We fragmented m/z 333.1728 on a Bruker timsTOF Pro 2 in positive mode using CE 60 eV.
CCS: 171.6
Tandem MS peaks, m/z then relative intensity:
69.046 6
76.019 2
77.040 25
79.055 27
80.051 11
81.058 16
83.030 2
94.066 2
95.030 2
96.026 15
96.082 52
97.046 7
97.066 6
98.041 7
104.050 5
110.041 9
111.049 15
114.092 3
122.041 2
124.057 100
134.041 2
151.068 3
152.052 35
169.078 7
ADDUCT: [M+H]+
FORMULA: C17H21FN4O2
SMILES: O=C(CCc1cncc(F)c1)NC1CC(Cn2ccnc2)CC1O
